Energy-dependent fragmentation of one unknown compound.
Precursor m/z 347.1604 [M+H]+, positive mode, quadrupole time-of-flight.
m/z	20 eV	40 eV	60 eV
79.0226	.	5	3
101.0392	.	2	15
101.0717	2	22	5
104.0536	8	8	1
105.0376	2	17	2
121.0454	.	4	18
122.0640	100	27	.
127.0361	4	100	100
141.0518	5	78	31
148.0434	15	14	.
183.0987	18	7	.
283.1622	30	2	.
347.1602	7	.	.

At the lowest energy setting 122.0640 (C4H12NOS+) is the base peak; at the highest, 127.0361 (C7H5F2+) is.
- Composition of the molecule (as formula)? C16H24F2N2O2S
- Structure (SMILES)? CC(CS(C)=O)NC(=O)NC(c1ccc(F)cc1F)C(C)(C)C
